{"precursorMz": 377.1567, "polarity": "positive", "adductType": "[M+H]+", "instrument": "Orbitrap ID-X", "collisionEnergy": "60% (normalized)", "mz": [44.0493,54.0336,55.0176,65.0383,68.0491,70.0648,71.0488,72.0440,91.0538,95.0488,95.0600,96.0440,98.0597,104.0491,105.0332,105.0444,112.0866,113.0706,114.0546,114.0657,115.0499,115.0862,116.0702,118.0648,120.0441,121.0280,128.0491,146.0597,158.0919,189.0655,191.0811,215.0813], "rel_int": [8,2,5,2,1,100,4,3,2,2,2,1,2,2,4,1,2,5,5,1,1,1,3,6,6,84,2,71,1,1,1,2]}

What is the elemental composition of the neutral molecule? C16H20N6O5
What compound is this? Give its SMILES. CC(C(=O)NC(CCCNC(N)=O)C(=O)O)n1nnc2ccccc2c1=O
